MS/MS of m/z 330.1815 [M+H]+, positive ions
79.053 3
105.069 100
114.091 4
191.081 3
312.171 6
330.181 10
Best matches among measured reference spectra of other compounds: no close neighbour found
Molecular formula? C18H23N3O3
Major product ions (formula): 312.171 C18H22N3O2+, 114.091 C6H12NO+, 105.069 C8H9+
Structure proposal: C1(NCc2ccccc2C)CC(Cn2cc(C(=O)O)cn2)CC1O
Which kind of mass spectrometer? Orbitrap ID-X
Energy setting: 20% (normalized)
